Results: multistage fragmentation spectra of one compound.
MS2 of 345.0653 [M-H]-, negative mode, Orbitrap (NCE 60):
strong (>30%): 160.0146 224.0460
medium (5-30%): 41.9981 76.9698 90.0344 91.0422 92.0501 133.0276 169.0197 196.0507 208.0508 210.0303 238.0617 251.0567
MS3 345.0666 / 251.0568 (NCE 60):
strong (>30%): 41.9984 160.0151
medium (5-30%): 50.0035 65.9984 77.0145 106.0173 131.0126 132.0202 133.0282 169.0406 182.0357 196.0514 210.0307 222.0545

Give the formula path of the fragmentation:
C15H13N4O4S-, minus C2H6O2S gives C13H7N4O2-
Provide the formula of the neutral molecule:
C15H14N4O4S
Putative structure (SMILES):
Cc1noc2ncc(NC(=O)c3cccc(NS(C)(=O)=O)c3)cc12
